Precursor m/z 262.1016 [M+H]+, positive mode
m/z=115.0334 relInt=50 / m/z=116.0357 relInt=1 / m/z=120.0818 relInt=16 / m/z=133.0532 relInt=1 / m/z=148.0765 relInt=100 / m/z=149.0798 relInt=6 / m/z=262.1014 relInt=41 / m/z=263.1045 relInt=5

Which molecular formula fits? C13H15N3OS. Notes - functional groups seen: amide; pyridine; thiazole. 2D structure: Cc1csc(NC(=O)CC(C)c2ccncc2)n1. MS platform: Bruker timsTOF Pro 2. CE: 20 eV. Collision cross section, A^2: 166.5.
